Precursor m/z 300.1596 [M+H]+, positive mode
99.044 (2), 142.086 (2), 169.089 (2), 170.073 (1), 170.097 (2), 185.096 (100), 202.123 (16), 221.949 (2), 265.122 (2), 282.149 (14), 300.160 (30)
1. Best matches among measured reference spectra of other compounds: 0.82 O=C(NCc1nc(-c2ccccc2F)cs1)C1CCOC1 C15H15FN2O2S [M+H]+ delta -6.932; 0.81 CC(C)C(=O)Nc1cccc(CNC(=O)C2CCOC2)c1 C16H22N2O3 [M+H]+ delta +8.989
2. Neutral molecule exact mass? 299.1521
3. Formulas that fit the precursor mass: C10H23ClFN5O2 (-0.4 ppm), C18H21NO3 (+0.6 ppm), C13H24F3NOS (-2.5 ppm), C15H22FNO4 (-3.2 ppm), C13H22ClN5O (+3.5 ppm); 14 CHNOPSFCl formulas within 5 ppm
4. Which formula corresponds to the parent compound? C18H21NO3
5. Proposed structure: O(C)c1ccc2ccccc2c1CCNC(=O)C1CC(O)C1
6. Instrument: Orbitrap ID-X
7. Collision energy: NCE 20%
